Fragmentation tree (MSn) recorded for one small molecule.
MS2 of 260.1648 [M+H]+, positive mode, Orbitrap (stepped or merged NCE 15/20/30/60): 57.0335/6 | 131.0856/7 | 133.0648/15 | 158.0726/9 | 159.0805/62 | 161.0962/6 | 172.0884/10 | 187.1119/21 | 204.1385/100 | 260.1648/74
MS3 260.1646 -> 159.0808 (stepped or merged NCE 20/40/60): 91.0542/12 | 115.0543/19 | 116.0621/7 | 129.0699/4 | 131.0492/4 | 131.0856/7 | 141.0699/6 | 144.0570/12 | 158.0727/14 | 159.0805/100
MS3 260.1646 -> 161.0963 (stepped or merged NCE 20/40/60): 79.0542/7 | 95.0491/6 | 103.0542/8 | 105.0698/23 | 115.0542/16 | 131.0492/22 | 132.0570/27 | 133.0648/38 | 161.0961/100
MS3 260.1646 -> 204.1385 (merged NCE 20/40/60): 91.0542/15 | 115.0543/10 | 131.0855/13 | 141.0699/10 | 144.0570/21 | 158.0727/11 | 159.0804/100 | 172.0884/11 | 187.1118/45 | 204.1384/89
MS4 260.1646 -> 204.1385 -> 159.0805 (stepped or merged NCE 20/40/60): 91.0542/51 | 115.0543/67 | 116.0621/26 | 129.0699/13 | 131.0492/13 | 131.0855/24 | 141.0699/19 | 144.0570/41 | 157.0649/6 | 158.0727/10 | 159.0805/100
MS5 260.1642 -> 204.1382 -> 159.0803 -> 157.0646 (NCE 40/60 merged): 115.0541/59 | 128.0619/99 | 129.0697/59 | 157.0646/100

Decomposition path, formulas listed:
C16H22NO2+ -(C5H11NO)-> C11H11O+
C16H22NO2+ -(C5H9NO)-> C11H13O+
C16H22NO2+ -(C3H4O)-> C13H18NO+ -(C2H7N)-> C11H11O+ -(H2)-> C11H9O+
Q: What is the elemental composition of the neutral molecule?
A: C16H21NO2
Q: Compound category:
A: Indanes
Q: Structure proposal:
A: CCC(=O)NCCC1CCc2ccc3c(c21)CCO3
Q: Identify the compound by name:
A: Ramelteon
